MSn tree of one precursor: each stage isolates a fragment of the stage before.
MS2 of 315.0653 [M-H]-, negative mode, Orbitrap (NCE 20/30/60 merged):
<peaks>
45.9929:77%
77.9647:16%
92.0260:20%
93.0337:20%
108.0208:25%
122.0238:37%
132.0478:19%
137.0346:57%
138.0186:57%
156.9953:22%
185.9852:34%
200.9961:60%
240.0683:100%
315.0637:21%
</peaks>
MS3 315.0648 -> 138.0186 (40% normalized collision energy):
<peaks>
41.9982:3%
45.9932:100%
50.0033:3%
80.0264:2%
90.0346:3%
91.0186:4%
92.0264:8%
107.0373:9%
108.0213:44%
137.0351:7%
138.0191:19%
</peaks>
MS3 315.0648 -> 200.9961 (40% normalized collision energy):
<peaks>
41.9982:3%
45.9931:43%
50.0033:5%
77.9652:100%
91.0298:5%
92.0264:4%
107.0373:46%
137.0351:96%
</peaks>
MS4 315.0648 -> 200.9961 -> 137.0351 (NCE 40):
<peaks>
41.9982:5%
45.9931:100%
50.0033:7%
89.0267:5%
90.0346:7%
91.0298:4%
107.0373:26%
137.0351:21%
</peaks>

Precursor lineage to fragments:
C12H15N2O6S- -(C6H10O2)-> C6H5N2O4S-
What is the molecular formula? C12H16N2O6S. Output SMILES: CC(C)CC(NS(=O)(=O)c1ccccc1[N+](=O)[O-])C(=O)O.
